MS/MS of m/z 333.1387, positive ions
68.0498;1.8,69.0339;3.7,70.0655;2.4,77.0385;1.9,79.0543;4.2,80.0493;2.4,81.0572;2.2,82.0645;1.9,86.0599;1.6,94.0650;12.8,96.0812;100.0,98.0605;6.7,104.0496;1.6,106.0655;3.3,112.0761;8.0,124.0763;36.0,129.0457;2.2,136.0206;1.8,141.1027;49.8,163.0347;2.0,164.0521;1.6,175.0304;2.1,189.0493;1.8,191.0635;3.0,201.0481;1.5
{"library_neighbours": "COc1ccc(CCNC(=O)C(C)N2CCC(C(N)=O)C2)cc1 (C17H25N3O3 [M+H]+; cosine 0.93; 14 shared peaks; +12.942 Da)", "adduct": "[M+H]+", "candidate_formulas": "C16H20N4O2S (+2.2 ppm), C15H25ClN2O2S (-3.3 ppm), C12H20N4O7 (-5.3 ppm); 65 CHNOPSFCl formulas within 10 ppm", "formula": "C16H20N4O2S", "fragments": "141.1027 C7H13N2O+; 124.0763 C7H10NO+; 112.0761 C6H10NO+; 98.0605 C5H8NO+; 96.0812 C6H10N+; 94.0650 C6H8N+; 79.0543 C6H7+; 69.0339 C4H5O+", "name": "1-[1-({3-cyano-4H,5H,6H-cyclopenta[b]thiophen-2-yl}carbamoyl)ethyl]pyrrolidine-3-carboxamide", "smiles": "CC(C(=O)Nc1sc2c(c1C#N)CCC2)N1CCC(C(N)=O)C1", "instrument": "Bruker timsTOF Pro 2", "collision_energy": "60 eV", "ccs": "180.7"}
